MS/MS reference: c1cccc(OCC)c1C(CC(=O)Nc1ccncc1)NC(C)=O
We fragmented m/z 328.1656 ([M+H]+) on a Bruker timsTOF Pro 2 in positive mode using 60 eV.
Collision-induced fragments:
[77.0387,10] = C6H5+,[91.0548,18] = C7H7+,[95.0609,100] = C5H7N2+,[103.0547,23] = C8H7+,[121.0402,52] = C6H5N2O+,
[122.0607,33],[147.0447,24] = C9H7O2+,[150.0920,16] = C9H12NO+
CCS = 183.4
